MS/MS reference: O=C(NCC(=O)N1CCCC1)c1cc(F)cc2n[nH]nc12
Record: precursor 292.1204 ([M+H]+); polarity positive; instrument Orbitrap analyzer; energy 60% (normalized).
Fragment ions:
strong (>30%): 182.036 72.080 [C4H10N+]
medium (5-30%): 84.080 [C5H10N+] 136.019
weak (<5%): 108.024 164.025 [C7H3FN3O+] 81.013 98.040
